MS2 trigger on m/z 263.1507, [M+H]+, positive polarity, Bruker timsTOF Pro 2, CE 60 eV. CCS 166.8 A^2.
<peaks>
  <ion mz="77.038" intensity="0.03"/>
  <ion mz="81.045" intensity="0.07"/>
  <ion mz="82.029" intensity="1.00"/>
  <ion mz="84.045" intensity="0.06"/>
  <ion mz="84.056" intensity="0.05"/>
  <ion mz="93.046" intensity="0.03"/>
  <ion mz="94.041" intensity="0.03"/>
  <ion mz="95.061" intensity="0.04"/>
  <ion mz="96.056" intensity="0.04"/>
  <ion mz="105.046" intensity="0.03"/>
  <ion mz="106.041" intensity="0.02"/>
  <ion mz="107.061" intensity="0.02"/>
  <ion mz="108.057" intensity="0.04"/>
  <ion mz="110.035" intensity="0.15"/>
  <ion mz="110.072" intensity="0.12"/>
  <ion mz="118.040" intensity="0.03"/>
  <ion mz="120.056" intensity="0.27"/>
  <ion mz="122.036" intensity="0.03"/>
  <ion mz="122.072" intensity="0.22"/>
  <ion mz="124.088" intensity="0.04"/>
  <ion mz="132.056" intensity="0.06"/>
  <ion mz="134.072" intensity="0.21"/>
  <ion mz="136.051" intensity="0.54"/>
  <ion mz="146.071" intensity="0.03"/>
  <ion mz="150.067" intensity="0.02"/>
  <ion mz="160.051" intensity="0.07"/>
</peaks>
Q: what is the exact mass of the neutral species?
262.1430
Assigned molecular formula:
C13H18N4O2
Major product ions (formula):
122.072 C6H8N3+, 120.056 C6H6N3+, 82.029 C4H4NO+
What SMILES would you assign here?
CCC(CC)c1cc(NC(=O)c2cc(C)no2)[nH]n1
